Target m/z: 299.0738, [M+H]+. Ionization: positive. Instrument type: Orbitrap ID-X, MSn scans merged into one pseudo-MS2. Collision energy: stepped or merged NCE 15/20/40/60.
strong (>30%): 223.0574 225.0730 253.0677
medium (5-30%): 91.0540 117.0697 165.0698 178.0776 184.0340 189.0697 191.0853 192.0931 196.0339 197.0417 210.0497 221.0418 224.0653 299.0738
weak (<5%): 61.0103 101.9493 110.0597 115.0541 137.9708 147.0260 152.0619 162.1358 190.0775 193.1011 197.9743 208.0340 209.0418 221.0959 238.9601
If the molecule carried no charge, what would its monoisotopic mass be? 298.0664
Empirical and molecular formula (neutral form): C17H14O3S
Interpreted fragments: 253.0677 C16H13OS+, 225.0730 C15H13S+, 224.0653 C15H12S+, 223.0574 C15H11S+, 192.0931 C15H12+, 191.0853 C15H11+, 184.0340 C12H8S+, 165.0698 C13H9+
Library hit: zaltoprofen
Elucidated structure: CC(C(=O)O)c1ccc2c(c1)CC(=O)c1ccccc1S2
